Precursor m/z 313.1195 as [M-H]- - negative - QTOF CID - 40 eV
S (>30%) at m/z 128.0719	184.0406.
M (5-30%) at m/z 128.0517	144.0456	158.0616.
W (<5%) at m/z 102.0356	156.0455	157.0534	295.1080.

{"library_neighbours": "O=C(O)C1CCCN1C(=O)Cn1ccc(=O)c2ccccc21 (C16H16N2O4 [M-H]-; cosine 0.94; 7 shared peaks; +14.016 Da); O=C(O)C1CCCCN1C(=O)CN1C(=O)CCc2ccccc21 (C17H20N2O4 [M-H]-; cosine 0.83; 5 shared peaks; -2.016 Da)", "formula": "C17H18N2O4", "fragments": "184.0406 C11H6NO2-, 144.0456 C9H6NO-, 128.0719 C6H10NO2-", "smiles": "O=C(O)C1CCCCN1C(=O)Cn1ccc(=O)c2ccccc21"}
